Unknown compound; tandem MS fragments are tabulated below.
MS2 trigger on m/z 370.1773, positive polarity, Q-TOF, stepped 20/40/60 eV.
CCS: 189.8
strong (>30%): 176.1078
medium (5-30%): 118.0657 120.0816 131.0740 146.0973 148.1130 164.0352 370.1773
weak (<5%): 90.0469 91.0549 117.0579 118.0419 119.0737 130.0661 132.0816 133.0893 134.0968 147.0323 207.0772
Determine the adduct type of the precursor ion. [M+H]+. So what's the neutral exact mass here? 369.1689. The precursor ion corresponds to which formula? C20H24N3O4+. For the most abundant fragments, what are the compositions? 176.1078 C11H14NO+, 164.0352 C8H6NO3+, 148.1130 C10H14N+, 146.0973 C10H12N+, 118.0657 C8H8N+. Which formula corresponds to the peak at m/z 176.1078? C11H14NO+. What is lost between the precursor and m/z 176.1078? C9H10N2O3. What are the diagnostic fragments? 91.0549 = benzyl/tropylium. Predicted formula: C20H23N3O4. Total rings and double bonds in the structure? 11. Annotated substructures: amide; aniline nitrogen; nitro; benzene ring; morpholine. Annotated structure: Cc1ccc(C(=O)N(C)Cc2ccccc2N2CCOCC2)cc1[N+](=O)[O-].
